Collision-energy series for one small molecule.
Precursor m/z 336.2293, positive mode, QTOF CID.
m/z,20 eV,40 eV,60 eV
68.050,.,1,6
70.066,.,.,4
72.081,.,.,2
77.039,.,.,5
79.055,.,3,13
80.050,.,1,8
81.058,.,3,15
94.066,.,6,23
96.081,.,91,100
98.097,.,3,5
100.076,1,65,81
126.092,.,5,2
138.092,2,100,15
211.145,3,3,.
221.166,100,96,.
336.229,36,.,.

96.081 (C6H10N+) becomes the base peak at high energy, while 221.166 (C13H21N2O+) holds that role at low energy.
adduct	[M+H]+
fragments	221.166 C13H21N2O+; 138.092 C8H12NO+; 100.076 C5H10NO+; 96.081 C6H10N+; 94.066 C6H8N+; 81.058 C5H7N+; 79.055 C6H7+
formula	C18H29N3O3
smiles	CC(C)(C)c1cnc(CN2CCCCC2C(=O)N2CCOCC2)o1
